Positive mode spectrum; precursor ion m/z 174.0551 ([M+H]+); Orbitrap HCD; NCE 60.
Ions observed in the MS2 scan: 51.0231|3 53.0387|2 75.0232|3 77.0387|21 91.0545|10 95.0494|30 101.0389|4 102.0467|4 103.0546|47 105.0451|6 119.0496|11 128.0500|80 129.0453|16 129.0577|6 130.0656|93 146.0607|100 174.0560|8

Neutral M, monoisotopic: 173.0477
What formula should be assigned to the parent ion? C10H8NO2+
Which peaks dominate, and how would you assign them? 146.0607 C9H8NO+; 130.0656 C9H8N+; 129.0577 C9H7N+; 128.0500 C9H6N+; 77.0387 C6H5+
Ion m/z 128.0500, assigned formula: C9H6N+
Detected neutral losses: CO (carbon monoxide) to 146.0607, CO2 (carbon dioxide) to 130.0656, CH2O2 (formic acid (or H2O + CO)) to 128.0500
Key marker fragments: 77.0387 = phenyl
What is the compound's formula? C10H7NO2
DBE: 8
Any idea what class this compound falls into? Organoheterocyclic compounds / Quinolines and derivatives
Substructure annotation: carboxylic acid, benzene ring, pyridine
What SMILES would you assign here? O=C(O)c1cnc2ccccc2c1
Q: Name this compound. Quinoline-3-carboxylic acid
Reported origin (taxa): Portulaca oleracea
